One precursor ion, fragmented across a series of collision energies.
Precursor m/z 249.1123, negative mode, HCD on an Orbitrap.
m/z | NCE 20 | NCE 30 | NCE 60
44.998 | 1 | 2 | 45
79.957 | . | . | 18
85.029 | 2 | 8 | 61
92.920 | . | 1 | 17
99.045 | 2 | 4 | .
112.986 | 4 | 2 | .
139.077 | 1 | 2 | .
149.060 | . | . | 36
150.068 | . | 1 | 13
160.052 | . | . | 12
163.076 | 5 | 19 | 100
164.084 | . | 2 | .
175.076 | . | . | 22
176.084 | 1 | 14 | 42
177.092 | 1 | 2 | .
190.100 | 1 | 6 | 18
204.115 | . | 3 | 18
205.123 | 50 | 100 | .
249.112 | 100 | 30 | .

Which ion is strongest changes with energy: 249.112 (C14H17O4-) at the low end, 163.076 (C10H11O2-) at the high end.
1. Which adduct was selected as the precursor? [M-H]-
2. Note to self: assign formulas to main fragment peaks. 205.123 C13H17O2-, 204.115 C13H16O2-, 190.100 C12H14O2-, 176.084 C11H12O2-, 175.076 C11H11O2-, 163.076 C10H11O2-, 160.052 C10H8O2-, 150.068 C9H10O2-
3. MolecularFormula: C14H18O4
4. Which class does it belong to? Benzopyrans / 1-benzopyrans
5. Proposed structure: Cc1c(C)c2c(c(C)c1O)CCC(C)(C(=O)O)O2
6. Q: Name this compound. Trolox
